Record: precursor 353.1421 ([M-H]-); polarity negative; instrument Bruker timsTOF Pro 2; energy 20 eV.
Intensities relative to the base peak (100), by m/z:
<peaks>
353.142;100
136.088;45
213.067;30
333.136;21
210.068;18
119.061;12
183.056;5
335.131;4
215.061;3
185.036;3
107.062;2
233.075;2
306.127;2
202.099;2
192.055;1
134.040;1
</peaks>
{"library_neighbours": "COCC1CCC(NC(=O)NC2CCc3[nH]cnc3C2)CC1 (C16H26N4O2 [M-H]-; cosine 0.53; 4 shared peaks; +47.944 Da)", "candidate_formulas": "C19H19FN4O2 (+0.5 ppm), C11H20F6N4O2 (+0.9 ppm), C14H20ClFN8 (+2.9 ppm), C14H19F5N4O (+4.2 ppm), C17H29Cl2FO2 (-9.8 ppm); 66 CHNOPSFCl formulas within 10 ppm", "formula": "C19H19FN4O2", "neutral_losses": "H2O (water) to 335.131; FH (hydrogen fluoride) to 333.136", "smiles": "O=C(CCc1ncc(-c2ccccc2F)o1)N1CCCC1c1ncc[nH]1"}
